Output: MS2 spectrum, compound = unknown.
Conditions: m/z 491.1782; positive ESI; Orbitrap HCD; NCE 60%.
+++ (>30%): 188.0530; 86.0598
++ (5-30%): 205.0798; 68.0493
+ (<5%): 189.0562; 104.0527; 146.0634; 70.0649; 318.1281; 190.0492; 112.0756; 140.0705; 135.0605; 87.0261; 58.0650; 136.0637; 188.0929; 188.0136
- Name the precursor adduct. [M+H]+
- What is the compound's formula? C23H30N4O4S2
- Annotation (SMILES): CC(=O)NC(C(=O)N1CC(O)CC1C(=O)NCc1ccc(-c2scnc2C)cc1)C(C)(C)S
